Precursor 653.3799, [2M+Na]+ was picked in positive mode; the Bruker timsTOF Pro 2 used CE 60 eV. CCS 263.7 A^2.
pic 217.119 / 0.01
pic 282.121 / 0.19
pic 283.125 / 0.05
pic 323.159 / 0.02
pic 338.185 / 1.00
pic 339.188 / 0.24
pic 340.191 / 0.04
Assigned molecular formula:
C18H25N3O2
Composition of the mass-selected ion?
C36H50N6NaO4+
Tentative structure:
COc1ccccc1CCNC(=O)c1cc(C)n(C(C)(C)C)n1
